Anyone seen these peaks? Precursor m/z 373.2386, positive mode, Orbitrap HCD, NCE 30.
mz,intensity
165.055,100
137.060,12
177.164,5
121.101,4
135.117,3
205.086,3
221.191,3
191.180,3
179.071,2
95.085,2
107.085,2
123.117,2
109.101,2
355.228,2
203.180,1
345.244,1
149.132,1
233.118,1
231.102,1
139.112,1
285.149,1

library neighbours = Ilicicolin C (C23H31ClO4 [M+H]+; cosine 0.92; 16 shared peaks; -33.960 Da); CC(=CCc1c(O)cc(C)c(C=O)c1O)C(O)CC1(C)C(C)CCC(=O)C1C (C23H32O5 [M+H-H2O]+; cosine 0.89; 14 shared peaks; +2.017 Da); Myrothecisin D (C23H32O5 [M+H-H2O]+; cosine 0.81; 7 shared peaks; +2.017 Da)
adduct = [M+H]+
neutral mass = 372.2301
formula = C23H32O4
fragments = 177.164 C13H21+, 165.055 C9H9O3+, 137.060 C8H9O2+, 135.117 C10H15+, 121.101 C9H13+
rdbe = 8
class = Organooxygen compounds / Carbonyl compounds
groups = ketone; aldehyde; phenol; benzene ring
smiles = CC(=CCc1c(O)cc(C)c(C=O)c1O)CCC1(C)C(C)CCC(=O)C1C
name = LL-Z1272.Episilon
